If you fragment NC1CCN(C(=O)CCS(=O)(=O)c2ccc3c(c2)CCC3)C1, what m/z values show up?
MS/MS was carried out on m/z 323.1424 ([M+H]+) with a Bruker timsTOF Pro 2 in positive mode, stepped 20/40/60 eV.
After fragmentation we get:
70.0652:24 87.0920:14 115.0543:8 116.0626:20 124.0756:4 141.1030:46 165.0376:56 323.1424:100
Ion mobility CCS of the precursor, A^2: 180.2
